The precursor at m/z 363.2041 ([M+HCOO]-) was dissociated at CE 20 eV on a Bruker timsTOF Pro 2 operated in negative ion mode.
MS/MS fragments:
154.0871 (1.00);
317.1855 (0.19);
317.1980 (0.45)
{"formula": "C17H26N4O2", "smiles": "O=C(NCC1(O)CCCCC1)Nc1cccnc1N1CCCC1"}
